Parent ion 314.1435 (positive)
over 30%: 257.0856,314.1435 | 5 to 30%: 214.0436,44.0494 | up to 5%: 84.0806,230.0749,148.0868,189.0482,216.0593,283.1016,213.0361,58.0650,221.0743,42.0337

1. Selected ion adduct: [M+H]+
2. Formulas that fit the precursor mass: C10H18F3N5O3 (+0.2 ppm), C16H19N5S (+0.3 ppm), C11H22F2N3O3P (-1.5 ppm), C13H26ClFNO2P (-3.7 ppm); 15 CHNOPSFCl formulas within 5 ppm
3. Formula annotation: C16H19N5S
4. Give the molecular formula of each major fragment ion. 257.0856 C13H13N4S+; 214.0436 C11H8N3S+; 84.0806 C5H10N+; 44.0494 C2H6N+
5. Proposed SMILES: Cc1cc(C)c2c(n1)sc1c(N3CCN(C)CC3)ncnc12
6. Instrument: Orbitrap ID-X
7. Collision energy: stepped or merged NCE 20/30/60
